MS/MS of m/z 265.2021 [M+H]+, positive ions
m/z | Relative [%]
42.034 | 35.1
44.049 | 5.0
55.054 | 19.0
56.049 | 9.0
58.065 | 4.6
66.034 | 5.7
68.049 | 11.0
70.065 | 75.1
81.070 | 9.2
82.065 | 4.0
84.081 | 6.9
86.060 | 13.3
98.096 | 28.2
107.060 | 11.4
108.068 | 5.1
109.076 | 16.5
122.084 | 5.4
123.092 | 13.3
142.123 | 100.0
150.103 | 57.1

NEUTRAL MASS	264.1950
CANDIDATE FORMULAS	C14H24N4O (-0.7 ppm), C13H28O5 (+4.4 ppm)
FORMULA	C14H24N4O
FRAGMENTS	150.103 C8H12N3+, 142.123 C8H16NO+, 98.096 C6H12N+, 70.065 C4H8N+, 42.034 C2H4N+
NAME	N-[2-(2,2-dimethylmorpholin-4-yl)ethyl]-2,6-dimethylpyrimidin-4-amine
SMILES	Cc1cc(NCCN2CCOC(C)(C)C2)nc(C)n1
INSTRUMENT	Orbitrap ID-X
COLLISION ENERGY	NCE 60%
